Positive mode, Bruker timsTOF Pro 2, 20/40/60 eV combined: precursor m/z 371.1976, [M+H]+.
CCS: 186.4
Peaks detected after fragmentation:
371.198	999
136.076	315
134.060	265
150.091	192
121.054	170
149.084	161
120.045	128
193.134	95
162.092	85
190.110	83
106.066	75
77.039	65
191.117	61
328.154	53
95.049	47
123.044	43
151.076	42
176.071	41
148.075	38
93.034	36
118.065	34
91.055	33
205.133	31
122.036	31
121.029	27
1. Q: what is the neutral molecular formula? C21H26N2O4
2. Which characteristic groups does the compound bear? amide; methoxy; aniline nitrogen; benzene ring; piperazine
3. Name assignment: 2-(2-ethoxyphenoxy)-1-[4-(2-methoxyphenyl)piperazin-1-yl]ethan-1-one
4. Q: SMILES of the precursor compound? CCOc1ccccc1OCC(=O)N1CCN(c2ccccc2OC)CC1
